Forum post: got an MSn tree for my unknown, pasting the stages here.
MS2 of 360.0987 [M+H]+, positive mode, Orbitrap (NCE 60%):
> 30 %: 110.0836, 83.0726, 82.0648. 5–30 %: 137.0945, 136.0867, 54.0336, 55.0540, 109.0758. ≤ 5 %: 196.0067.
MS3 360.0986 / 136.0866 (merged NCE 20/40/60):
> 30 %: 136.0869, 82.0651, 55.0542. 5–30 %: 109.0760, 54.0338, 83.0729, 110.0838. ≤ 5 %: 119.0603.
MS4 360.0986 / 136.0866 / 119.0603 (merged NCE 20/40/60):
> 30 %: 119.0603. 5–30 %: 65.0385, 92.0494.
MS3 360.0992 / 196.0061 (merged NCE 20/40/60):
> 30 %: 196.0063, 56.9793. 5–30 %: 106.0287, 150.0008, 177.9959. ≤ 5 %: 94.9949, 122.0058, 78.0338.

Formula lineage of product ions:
C15H17F3N3O2S+, minus C8H7F3O2S gives C7H10N3+, minus H3N gives C7H7N2+
Question: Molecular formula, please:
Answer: C15H16F3N3O2S
Question: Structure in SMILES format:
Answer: c1cc(CC(F)(F)F)ccc1S(=O)(=O)Nc1cnn2c1CCCC2
